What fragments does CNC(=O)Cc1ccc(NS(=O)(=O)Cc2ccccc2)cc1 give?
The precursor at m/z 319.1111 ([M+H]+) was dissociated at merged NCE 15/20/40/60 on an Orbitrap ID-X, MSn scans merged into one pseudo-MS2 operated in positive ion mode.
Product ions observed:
M/Z;I
65.038;7.7
91.054;100.0
196.112;21.2
224.107;9.4
254.141;8.9
255.149;17.7
319.111;15.2
